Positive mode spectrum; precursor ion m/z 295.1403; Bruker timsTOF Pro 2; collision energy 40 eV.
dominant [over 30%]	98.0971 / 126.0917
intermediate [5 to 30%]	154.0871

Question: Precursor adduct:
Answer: [M+H]+
Question: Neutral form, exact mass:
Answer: 294.1328
Question: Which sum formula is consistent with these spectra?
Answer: C13H18N4O4
Question: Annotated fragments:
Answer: 154.0871 C8H12NO2+, 126.0917 C7H12NO+, 98.0971 C6H12N+
Question: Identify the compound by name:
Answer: 2-{3-[2-(2-oxoazepan-1-yl)acetamido]-1H-pyrazol-1-yl}acetic acid
Question: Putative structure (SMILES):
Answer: O=C(O)Cn1ccc(NC(=O)CN2CCCCCC2=O)n1
